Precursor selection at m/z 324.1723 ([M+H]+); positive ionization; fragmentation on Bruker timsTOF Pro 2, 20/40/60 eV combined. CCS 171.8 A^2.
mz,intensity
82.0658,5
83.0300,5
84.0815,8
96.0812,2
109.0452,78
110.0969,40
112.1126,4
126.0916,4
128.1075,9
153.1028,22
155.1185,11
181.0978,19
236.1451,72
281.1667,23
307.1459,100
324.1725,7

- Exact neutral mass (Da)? 323.1645
- Composition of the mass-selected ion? C16H23FN3O3+
- Give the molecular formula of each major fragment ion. 307.1459 C16H20FN2O3+, 281.1667 C15H22FN2O2+, 236.1451 C14H19FNO+, 110.0969 C7H12N+, 109.0452 C7H6F+
- What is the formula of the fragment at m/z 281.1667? C15H22FN2O2+
- Which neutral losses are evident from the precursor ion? H3N (ammonia) to 307.1459; CHNO (isocyanic acid) to 281.1667
- Diagnostic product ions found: 109.0452 = fluorobenzyl, 84.0815 = tetrahydropyridinium (piperidine type)
- Based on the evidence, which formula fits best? C16H22FN3O3
- DBE: 7
- Which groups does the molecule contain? amide; tertiary amine; urea; benzene ring; piperidine; aryl fluoride
- Title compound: {2-[(3S)-3-[(2-fluorophenyl)methoxy]piperidin-1-yl]propanoyl}urea
- Structure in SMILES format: CC(C(=O)NC(N)=O)N1CCCC(OCc2ccccc2F)C1
